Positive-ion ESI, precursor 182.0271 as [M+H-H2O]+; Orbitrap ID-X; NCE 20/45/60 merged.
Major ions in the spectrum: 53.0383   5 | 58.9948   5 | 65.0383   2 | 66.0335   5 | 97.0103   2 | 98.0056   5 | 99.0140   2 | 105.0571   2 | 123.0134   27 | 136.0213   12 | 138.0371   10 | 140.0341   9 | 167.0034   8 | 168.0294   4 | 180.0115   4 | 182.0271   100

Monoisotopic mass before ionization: 199.0303
PRECURSOR_FORMULA: C8H8NO2S+
Molecular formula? C8H9NO3S
Unsaturation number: 5
What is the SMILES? C1(c2ncc(C(=O)O)s2)CCCO1
